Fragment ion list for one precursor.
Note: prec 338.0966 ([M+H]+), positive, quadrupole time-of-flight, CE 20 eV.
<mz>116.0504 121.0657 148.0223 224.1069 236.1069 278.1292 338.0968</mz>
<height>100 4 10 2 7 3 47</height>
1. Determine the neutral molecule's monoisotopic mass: 337.0885
2. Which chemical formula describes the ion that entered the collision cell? C18H16N3O2S+
3. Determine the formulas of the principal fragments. 148.0223 C8H6NS+; 121.0657 C8H9O+; 116.0504 C8H6N+
4. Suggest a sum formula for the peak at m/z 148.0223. C8H6NS+
5. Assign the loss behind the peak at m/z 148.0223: C10H10N2O2
6. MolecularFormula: C18H15N3O2S
7. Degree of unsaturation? 13
8. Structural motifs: methoxy; nitrile; thioether; benzene ring
9. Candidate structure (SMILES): COc1cccc(Cc2nnc(SCc3ccc(C#N)cc3)o2)c1
10. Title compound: 4-[({5-[(3-methoxyphenyl)methyl]-1,3,4-oxadiazol-2-yl}sulfanyl)methyl]benzonitrile
